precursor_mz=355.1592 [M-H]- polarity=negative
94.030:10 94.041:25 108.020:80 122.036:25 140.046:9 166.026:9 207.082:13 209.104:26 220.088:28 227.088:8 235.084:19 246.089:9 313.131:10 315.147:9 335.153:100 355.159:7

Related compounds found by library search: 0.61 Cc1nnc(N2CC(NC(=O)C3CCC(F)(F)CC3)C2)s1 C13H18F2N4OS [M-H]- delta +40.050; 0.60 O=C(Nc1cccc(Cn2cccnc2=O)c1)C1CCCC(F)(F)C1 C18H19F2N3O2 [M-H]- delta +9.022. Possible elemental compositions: C16H22F2N4O3 (+1.3 ppm), C14H27F2N2O4P (-3.3 ppm), C17H31Cl2FO2 (-5.7 ppm), C10H25ClN8O4 (-6.3 ppm); 60 CHNOPSFCl formulas within 10 ppm. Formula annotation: C16H22F2N4O3. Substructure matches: amide; morpholine; pyrazole. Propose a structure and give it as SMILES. O=C(Nc1ccn(CC(=O)N2CCOCC2)n1)C1CCC(F)(F)CC1. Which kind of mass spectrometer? Bruker timsTOF Pro 2. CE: 40 eV. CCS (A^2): 184.8.
